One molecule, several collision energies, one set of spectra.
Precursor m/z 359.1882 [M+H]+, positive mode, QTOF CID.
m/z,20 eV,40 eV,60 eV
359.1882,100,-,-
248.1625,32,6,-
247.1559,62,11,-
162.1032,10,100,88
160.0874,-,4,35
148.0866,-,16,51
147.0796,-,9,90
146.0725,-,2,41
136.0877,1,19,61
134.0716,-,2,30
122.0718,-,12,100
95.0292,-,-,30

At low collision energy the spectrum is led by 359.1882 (C19H24FN4O2+); at high energy, 122.0718 (C6H8N3+) takes over.
Q: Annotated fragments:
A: 248.1625 C15H22NO2+, 247.1559 C13H19N4O+, 160.0874 C9H10N3+, 148.0866 C8H10N3+, 147.0796 C10H11O+, 134.0716 C7H8N3+, 122.0718 C6H8N3+, 95.0292 C6H4F+
Q: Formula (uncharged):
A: C19H23FN4O2
Q: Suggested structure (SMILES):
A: CC(C)(Oc1ccc(F)cc1)C(=O)N1CCCC(c2ccnc(N)n2)C1
